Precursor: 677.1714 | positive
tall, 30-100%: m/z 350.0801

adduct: [2M+Na]+
formula: C18H14FNO4
fragments: 350.0801 C18H14FNNaO4+
instrument: Bruker timsTOF Pro 2
collision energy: 40 eV
ccs: 236.1
